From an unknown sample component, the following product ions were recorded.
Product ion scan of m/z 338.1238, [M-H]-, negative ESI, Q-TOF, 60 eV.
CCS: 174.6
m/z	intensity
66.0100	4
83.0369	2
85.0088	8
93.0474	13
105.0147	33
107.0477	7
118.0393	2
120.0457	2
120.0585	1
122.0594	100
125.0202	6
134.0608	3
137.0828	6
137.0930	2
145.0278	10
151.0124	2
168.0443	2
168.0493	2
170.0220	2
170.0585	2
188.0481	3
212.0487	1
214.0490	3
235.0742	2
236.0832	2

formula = C15H16F3N5O
smiles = Cn1nc(C2CCCN2C(=O)c2ccc(F)c(C(F)F)c2)nc1N
